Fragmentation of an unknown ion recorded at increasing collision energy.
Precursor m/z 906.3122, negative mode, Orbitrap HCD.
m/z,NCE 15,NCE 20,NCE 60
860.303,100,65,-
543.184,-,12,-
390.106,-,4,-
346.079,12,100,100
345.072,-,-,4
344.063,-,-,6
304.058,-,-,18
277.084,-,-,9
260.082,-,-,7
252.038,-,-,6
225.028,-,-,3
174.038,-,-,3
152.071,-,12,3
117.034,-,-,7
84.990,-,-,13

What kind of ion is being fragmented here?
[M+HCOO]-
Assigned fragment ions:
860.303 C43H45F3N7O7S-, 84.990 CF3O-
Formula:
C43H46F3N7O7S
Please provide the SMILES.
Cc1ncsc1-c1ccc(CNC(=O)C2CC(O)CN2C(=O)C(NC(=O)COCCOc2ccc(-c3cc(Nc4ccc(OC(F)(F)F)cc4)ncn3)cc2)C(C)(C)C)cc1
